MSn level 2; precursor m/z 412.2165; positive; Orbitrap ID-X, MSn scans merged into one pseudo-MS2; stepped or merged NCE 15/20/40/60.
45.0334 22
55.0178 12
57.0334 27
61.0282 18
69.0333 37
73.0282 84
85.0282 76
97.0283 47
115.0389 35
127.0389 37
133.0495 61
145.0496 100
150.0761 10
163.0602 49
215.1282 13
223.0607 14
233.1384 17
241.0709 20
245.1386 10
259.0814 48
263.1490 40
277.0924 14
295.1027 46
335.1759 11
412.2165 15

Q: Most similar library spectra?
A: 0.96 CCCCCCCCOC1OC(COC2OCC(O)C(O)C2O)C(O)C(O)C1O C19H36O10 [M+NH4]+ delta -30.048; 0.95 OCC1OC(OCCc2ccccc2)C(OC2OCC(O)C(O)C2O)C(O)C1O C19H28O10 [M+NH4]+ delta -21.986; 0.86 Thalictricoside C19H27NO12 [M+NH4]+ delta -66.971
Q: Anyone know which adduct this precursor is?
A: [M+NH4]+
Q: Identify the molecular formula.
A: C17H30O10
Q: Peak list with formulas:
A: 145.0496 C6H9O4+; 85.0282 C4H5O2+; 73.0282 C3H5O2+
Q: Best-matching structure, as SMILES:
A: C1(O)COC(OCC2OC(OCCC=CCC)C(O)C(O)C2O)C(O)C1O
Q: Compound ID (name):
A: (Z)-3-Hexenylvicianoside
